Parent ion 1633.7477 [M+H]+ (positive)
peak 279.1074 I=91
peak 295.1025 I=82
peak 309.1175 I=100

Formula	C74H120O39
Class	Prenol lipids / Terpene glycosides
Np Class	Terpenoids; Triterpenoids
Smiles	CC1OC(OC2C(OC(=O)C34CCC(C)(C)CC3C3=CCC5C6(C)CCC(OC7OC(COC8OCC(O)C(O)C8OC8OCC(O)C(O)C8O)C(O)C(O)C7O)C(C)(C)C6CCC5(C)C3(C)CC4O)OC(CO)C(O)C2O)C(OC2OC(CO)C(O)C(O)C2O)C(O)C1OC1OCC(O)C(OC2OCC(O)C(O)C2O)C1O
Reported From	Gleditsia sinensis
Instrument	Orbitrap ID-X
Collision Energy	NCE 20
